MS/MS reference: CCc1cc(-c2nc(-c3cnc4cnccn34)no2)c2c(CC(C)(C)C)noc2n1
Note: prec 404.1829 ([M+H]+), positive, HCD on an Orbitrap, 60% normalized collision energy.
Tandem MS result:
'161.0458' '100',
'145.0509' '42',
'332.0893' '19' C16H10N7O2+,
'97.0396' '14',
'160.0624' '8' C7H6N5+,
'106.0287' '5',
'347.1124' '5' C17H13N7O2+,
'106.0399' '4',
'77.0259' '3',
'52.0182' '3',
'124.0505' '3',
'133.0760' '2' C8H9N2+,
'78.0338' '2',
'57.0698' '2' C4H9+
